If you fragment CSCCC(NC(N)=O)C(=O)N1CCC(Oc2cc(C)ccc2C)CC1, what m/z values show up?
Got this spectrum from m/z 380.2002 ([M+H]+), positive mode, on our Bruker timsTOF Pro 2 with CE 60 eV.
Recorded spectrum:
61.011:6[C2H5S+] 67.055:3[C5H7+] 82.066:8[C5H8N+] 84.045:2[C4H6NO+] 84.081:100[C5H10N+] 99.055:3[C4H7N2O+] 104.053:11[C4H10NS+] 105.070:4[C8H9+] 110.047:3[C5H6N2O+] 112.077:5[C6H10NO+] 123.081:5[C8H11O+] 124.063:3 127.088:2 138.079:2 139.051:5[C6H7N2O2+] 151.086:4 152.108:8 166.075:2[C8H10N2O2+] 193.097:8[C10H13N2O2+]
CCS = 198.9
